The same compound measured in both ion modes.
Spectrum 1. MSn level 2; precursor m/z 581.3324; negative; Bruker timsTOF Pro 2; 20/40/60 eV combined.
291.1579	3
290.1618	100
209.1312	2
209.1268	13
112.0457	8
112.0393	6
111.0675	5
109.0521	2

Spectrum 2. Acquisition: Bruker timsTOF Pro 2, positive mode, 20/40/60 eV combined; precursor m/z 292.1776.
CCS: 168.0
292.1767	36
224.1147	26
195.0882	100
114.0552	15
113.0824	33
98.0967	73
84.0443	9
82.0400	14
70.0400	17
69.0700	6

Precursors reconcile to 291.1698 from 581.3324 as [2M-H]-; 291.1703 from 292.1776 as [M+H]+.
{"formula": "C14H21N5O2", "fragments": "from the [2M-H]- precursor, 290.1618 C14H20N5O2-, 112.0393 C5H6NO2-, 111.0675 C4H7N4-", "smiles": "CN(Cc1nnc[nH]1)C(=O)C1CC(=O)N(C2CCCC2)C1"}
